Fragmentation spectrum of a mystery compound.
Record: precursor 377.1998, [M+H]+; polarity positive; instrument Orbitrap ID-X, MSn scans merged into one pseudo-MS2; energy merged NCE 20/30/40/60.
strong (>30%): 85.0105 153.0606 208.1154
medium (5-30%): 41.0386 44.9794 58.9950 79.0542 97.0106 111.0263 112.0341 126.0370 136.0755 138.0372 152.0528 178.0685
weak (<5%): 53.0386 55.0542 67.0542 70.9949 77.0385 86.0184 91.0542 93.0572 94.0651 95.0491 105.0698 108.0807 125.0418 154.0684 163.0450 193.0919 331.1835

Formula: C19H28N4O2S
Smiles: CC1(C)Cc2nc(Cn3cc(C4(O)CCOCC4)nn3)sc2C(C)(C)C1
